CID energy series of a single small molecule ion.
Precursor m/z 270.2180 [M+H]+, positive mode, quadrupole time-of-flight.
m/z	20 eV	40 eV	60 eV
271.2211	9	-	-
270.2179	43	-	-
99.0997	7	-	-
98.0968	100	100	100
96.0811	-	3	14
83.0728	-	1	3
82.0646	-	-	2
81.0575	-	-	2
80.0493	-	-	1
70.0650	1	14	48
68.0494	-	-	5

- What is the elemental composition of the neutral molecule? C14H27N3O2
- Suggested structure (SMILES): CN1CCCC(N2CCN(C(=O)C(C)(C)O)CC2)C1
